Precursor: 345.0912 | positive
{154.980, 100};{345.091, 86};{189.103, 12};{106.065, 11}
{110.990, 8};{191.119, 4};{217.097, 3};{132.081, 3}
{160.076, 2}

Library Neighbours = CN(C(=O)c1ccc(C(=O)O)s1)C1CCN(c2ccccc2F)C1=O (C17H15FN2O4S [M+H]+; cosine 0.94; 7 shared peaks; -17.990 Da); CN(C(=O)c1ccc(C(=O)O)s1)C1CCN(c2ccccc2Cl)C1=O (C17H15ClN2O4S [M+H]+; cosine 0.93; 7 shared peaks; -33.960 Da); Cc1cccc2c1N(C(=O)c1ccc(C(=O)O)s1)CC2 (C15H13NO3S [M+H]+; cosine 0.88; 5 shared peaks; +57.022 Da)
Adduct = [M+H]+
Formula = C17H16N2O4S
Fragments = 191.119 C11H15N2O+; 189.103 C11H13N2O+; 154.980 C6H3O3S+; 110.990 C5H3OS+; 106.065 C7H8N+
Name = 5-[methyl(2-oxo-1-phenylpyrrolidin-3-yl)carbamoyl]thiophene-2-carboxylic acid
Smiles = CN(C(=O)c1ccc(C(=O)O)s1)C1CCN(c2ccccc2)C1=O
Instrument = Bruker timsTOF Pro 2
Collision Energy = 20 eV
Ccs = 181.8
